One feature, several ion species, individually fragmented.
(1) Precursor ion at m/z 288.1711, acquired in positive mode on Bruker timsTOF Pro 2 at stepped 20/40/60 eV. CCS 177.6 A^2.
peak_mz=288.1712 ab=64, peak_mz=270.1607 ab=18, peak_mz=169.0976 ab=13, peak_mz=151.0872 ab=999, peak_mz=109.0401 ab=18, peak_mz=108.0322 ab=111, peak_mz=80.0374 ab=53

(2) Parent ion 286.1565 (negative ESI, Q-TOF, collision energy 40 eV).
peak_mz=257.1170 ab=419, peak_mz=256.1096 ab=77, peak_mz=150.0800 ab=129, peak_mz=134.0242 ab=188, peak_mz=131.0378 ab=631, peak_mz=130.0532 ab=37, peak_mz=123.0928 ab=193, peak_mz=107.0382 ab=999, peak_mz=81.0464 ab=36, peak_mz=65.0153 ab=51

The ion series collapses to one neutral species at 287.1638 from 288.1711 as [M+H]+, 287.1638 from 286.1565 as [M-H]-.
Give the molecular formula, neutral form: C16H21N3O2
Which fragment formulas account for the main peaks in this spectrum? from the [M+H]+ precursor, 151.0872 C8H11N2O+, 108.0322 C5H4N2O+, 80.0374 C4H4N2+
What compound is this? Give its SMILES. CCOc1ccc(NC(=O)c2cc(CC(C)C)n[nH]2)cc1
